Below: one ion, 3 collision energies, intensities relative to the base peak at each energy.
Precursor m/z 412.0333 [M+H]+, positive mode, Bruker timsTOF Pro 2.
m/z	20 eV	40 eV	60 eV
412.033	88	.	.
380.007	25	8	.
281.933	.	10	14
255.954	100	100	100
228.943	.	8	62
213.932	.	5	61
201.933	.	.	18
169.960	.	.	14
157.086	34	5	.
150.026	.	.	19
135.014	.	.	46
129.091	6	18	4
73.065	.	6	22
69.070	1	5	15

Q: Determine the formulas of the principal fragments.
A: 380.007 C15H15BrN3O2S+; 281.933 C9H5BrN3OS+; 255.954 C8H7BrN3S+; 157.086 C8H13O3+; 129.091 C7H13O2+; 73.065 C4H9O+; 69.070 C5H9+
Q: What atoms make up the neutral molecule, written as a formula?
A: C16H18BrN3O3S
Q: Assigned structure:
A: c1(Br)ccc(-c2csc(NC(=O)CC(C)(C)CC(=O)OC)n2)nc1
Q: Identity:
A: methyl 4-{[4-(5-bromopyridin-2-yl)-1,3-thiazol-2-yl]carbamoyl}-3,3-dimethylbutanoate
